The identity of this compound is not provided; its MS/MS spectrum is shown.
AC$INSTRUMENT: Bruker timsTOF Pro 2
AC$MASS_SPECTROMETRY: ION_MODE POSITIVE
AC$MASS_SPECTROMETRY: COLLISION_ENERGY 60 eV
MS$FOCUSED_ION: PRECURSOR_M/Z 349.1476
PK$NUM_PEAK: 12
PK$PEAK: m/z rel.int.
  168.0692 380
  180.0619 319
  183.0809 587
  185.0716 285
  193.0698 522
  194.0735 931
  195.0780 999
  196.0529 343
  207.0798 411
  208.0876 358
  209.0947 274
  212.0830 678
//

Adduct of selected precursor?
[M+H]+
Neutral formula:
C17H18F2N4O2
Which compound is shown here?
6-(difluoromethoxy)-4-[4-(2-hydroxyethyl)piperazin-1-yl]quinoline-3-carbonitrile
Tentative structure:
N#Cc1cnc2ccc(OC(F)F)cc2c1N1CCN(CCO)CC1
